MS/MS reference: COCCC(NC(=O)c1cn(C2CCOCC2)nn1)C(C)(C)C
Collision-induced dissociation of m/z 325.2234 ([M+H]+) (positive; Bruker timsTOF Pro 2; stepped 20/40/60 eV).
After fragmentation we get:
- FAINT, below 5%: 265.192 / 265.167 / 180.078 / 152.072 / 146.155 / 86.097 / 85.065
- MODERATE, 5-30%: 197.105 / 181.135 / 97.102
- INTENSE, above 30% of base peak: 325.224 / 293.198
